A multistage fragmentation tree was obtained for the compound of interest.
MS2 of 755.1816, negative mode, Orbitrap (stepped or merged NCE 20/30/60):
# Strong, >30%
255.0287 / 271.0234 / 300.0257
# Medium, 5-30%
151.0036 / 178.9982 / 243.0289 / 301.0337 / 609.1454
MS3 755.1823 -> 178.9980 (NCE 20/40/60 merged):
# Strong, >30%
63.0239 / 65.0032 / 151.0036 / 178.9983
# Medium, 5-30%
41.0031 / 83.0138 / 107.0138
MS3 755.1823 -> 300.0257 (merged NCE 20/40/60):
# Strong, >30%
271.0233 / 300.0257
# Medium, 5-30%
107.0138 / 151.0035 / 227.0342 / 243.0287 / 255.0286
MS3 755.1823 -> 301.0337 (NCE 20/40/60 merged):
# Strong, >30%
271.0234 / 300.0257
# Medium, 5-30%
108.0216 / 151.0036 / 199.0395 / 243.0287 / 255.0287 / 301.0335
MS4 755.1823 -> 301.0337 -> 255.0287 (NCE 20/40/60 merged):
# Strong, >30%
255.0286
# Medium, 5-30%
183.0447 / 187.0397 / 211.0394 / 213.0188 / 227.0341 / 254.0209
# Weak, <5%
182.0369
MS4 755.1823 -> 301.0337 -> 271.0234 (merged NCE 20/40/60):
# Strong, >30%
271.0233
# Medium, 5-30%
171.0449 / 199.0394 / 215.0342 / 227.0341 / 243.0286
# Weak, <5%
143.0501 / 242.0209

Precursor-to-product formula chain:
C36H35O18- -(C21H27O11)-> C15H8O7-
C36H35O18- -(C21H26O11)-> C15H9O7- -(CH2O2)-> C14H7O5-
C36H35O18- -(C21H26O11)-> C15H9O7- -(CH2O)-> C14H7O6-
1. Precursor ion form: [M-H]-
2. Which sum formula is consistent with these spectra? C36H36O18
3. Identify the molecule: Variabiloside E
4. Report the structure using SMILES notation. O(c1c(-c2ccc(O)c(O)c2)oc2cc(O)cc(O)c2c1=O)C1OC(COC2OC(C)C(O)C(O)C2O)C(OC(=O)C=Cc2ccc(O)cc2)C(O)C1O
5. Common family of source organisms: Rubiaceae
